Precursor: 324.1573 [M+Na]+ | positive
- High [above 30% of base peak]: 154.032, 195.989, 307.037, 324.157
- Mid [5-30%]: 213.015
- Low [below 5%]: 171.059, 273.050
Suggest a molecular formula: C18H23NO3. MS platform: Orbitrap ID-X. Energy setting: NCE 20%.
